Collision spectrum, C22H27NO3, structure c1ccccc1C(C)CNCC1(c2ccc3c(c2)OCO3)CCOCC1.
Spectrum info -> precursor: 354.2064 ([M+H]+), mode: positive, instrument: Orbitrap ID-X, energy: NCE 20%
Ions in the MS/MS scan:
mz <- c(354.2068, 219.1021, 201.0913, 189.0913, 175.0757, 173.0600, 171.0807, 148.1122, 145.0649, 143.0493, 136.1121, 135.0442, 119.0856, 97.0648, 91.0542)
relInt <- c(94, 35, 87, 5, 18, 70, 11, 19, 3, 3, 100, 8, 51, 2, 13)
